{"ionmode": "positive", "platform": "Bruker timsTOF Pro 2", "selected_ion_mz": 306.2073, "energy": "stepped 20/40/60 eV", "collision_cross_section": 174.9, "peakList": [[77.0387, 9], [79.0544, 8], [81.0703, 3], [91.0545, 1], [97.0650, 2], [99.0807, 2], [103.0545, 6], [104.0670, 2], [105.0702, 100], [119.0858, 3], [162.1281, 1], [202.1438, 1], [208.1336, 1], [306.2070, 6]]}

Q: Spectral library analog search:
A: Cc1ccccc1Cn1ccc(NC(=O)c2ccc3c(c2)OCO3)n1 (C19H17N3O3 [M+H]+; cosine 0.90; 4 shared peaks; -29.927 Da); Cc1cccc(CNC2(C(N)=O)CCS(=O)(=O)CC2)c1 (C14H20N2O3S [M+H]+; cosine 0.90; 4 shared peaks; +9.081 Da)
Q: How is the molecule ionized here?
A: [M+H]+
Q: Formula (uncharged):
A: C18H27NO3
Q: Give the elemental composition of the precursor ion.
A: C18H28NO3+
Q: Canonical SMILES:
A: O=C(C(C)OCC1CCCCO1)N(C)Cc1ccccc1C
